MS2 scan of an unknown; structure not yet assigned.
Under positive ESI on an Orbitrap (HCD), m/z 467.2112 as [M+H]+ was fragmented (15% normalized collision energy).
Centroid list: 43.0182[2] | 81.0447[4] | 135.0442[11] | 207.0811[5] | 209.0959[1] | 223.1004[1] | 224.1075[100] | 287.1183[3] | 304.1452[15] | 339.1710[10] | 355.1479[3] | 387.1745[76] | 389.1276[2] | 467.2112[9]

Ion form [M+H]+; neutral M computed as 467.2112 - 1.0073 = 466.2039.
113 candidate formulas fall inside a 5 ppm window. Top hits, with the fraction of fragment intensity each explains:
C25H30N4O3S +0.1 ppm, 99%
C24H32ClFN2O4 +1.0 ppm, 98%
C18H30N10OS2 -1.3 ppm, 99%
C23H32FN2O5P +1.4 ppm, 99%
C18H36ClN6O2PS -1.6 ppm, 99%
Tie-break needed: C25H30N4O3S = C18H30N10OS2 on fragment coverage. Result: C25H30N4O3S (+0.1 ppm, RDBE 13).
Fragment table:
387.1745 C21H27N2O3S+, loss of C4H4N2
355.1479 C20H23N2O2S+, loss of C5H8N2O
339.1710 C20H23N2O3+, loss of C5H8N2S
304.1452 C19H18N3O+, loss of C6H13NO2S
224.1075 C15H14NO+, loss of C10H17N3O2S
207.0811 C15H11O+, loss of C10H20N4O2S
81.0447 C4H5N2+, loss of C21H26N2O3S
Which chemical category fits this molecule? Organic acids and derivatives > Carboxylic acids and derivatives > Amino acids, peptides, and analogues
Compound: COC(=O)C(CCSC)NC(=O)c1ccc(CNCc2cnc[nH]2)cc1-c1ccccc1C; Formula: C25H30N4O3S
